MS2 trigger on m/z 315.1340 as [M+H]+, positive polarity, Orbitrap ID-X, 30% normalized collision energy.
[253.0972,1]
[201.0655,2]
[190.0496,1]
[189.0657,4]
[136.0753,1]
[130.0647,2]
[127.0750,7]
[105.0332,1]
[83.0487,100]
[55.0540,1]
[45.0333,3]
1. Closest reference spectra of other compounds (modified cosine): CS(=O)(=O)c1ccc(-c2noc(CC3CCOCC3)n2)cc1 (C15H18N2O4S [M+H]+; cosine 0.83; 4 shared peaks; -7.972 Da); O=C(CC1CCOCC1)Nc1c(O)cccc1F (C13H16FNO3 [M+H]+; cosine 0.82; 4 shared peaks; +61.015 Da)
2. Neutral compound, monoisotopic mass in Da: 314.1267
3. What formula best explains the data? C17H18N2O4
4. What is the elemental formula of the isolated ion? C17H19N2O4+
5. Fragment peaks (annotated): 189.0657 C10H9N2O2+, 127.0750 C7H11O2+, 83.0487 C5H7O+
6. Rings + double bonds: 10
7. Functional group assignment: amide, benzene ring, piperidine
8. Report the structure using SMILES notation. O=C(c1cc(-c2ccccc2)on1)N1CCC2(CC1)OCCO2
9. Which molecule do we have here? 8-[(5-phenyl-3-isoxazolyl)carbonyl]-1,4-dioxa-8-azaspiro[4.5]decane
